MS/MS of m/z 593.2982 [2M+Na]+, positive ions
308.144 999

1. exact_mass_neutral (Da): 285.1540
2. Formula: C15H21F2NO2
3. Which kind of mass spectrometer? Bruker timsTOF Pro 2
4. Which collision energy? 20/40/60 eV combined
5. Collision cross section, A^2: 240.5
